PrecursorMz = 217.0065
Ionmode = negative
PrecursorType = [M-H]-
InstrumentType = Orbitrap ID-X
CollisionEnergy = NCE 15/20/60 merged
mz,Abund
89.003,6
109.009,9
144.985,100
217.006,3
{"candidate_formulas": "C5H6F4N2OS (+0.4 ppm), C7H4F2N2O4 (-0.6 ppm), C7H10ClF3S (-2.8 ppm), C9H8ClFO3 (-3.8 ppm), C10H3FN2O3 (+4.6 ppm); 10 CHNOPSFCl formulas within 5 ppm", "formula": "C9H8ClFO3", "fragments": "109.009 C6H2FO-; 89.003 C6HO-", "groups": "carboxylic acid; benzene ring; aryl fluoride; aryl chloride", "smiles": "CC(Oc1ccc(F)cc1Cl)C(=O)O", "name": "2-(2-chloro-4-fluorophenoxy)propanoic acid"}
